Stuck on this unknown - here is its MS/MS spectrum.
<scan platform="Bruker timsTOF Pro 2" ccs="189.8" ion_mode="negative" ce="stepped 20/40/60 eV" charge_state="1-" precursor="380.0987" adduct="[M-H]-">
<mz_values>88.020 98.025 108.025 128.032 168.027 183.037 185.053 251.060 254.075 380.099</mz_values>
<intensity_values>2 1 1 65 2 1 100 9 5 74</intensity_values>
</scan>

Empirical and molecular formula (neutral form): C18H18ClF2N3O2. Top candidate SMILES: CN(CC(=O)NCC(=O)Nc1ccc(F)c(F)c1)Cc1cccc(Cl)c1. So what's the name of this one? 2-{[(3-chlorophenyl)methyl](methyl)amino}-N-{[(3,4-difluorophenyl)carbamoyl]methyl}acetamide.
